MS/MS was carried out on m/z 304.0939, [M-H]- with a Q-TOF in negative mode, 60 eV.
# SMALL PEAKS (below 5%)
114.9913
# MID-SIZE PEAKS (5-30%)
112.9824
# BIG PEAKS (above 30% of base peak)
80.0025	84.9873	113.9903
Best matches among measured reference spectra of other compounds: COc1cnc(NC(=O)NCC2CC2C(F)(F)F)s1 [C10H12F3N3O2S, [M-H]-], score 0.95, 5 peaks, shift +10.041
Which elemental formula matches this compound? C12H17F2N3O2S
Name: 1-[2-(3,3-difluorocyclopentyl)ethyl]-3-(5-methoxy-1,3-thiazol-2-yl)urea
What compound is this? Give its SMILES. C(=O)(NCCC1CCC(F)(F)C1)Nc1ncc(OC)s1
